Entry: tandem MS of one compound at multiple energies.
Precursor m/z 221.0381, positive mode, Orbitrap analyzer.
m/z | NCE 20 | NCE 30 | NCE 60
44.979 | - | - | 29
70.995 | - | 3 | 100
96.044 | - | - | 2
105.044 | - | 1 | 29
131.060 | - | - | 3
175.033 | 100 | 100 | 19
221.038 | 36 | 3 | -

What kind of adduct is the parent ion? [M+H]+. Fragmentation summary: 175.033 C9H7N2S+. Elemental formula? C10H8N2O2S. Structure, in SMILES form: O=C(O)Cc1csc(-c2ccccn2)n1.
